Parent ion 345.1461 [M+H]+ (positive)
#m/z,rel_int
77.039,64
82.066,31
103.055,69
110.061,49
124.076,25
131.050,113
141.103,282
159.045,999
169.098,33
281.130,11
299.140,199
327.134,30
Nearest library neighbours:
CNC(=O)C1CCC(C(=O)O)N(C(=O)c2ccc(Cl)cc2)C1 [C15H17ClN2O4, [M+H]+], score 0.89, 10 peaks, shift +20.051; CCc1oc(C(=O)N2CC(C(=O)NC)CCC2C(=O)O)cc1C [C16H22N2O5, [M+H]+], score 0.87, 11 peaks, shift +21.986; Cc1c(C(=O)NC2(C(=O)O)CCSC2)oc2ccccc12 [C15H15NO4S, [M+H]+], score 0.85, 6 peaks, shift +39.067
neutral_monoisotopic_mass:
344.1372
What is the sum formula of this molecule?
C18H20N2O5
Major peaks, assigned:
299.140 C17H19N2O3+; 159.045 C10H7O2+; 141.103 C7H13N2O+; 131.050 C9H7O+; 103.055 C8H7+
Diagnostic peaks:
77.039 = phenyl
Functional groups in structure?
carboxylic acid; amide; benzene ring; piperidine; furan
Give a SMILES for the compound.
CNC(=O)C1CCC(C(=O)O)N(C(=O)c2coc3c(C)cccc23)C1
MS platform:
Bruker timsTOF Pro 2
Collision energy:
20/40/60 eV combined
